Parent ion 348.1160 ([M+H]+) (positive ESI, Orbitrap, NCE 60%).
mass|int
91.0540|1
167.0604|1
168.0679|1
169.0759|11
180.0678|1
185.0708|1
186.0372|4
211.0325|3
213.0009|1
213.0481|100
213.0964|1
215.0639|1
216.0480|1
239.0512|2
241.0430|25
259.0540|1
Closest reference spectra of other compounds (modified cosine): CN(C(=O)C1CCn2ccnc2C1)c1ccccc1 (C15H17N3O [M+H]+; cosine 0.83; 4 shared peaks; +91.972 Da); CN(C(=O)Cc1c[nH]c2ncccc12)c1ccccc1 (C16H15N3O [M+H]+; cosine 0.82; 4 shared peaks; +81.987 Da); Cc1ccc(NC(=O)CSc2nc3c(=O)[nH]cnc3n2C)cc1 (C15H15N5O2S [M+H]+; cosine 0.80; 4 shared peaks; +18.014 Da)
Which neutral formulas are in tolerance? C19H19ClFNO2 (-0.3 ppm), C20H17N3OS (-1.5 ppm), C17H15F2N3O3 (+1.7 ppm), C11H17N5O8 (+2.9 ppm); 41 CHNOPSFCl formulas within 5 ppm
Give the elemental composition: C20H17N3OS
The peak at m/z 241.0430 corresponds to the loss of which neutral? C7H9N
Predicted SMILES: Cc1cccc2cc3c(N)c(C(=O)NCc4ccccc4)sc3nc12
What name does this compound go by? 3-amino-8-methyl-N-(phenylmethyl)thieno[2,3-b]quinoline-2-carboxamide
